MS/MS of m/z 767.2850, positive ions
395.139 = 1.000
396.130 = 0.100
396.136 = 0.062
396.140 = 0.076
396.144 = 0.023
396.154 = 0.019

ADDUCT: [2M+Na]+
FORMULA: C20H21FN2O4
INSTRUMENT: Bruker timsTOF Pro 2
COLLISION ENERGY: 40 eV
CCS: 268.2
